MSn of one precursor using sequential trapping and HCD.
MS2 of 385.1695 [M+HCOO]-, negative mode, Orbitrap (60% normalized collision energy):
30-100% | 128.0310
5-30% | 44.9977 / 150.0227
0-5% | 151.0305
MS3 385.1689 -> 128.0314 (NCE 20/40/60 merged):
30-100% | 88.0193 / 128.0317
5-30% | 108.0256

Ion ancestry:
C17H23F2N4O4- -(C11H19N3O4)-> C6H4F2N-
Q: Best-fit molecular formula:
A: C16H22F2N4O2
Q: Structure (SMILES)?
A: CN(C)C(=O)N1CCC(CNC(=O)Nc2c(F)cccc2F)CC1
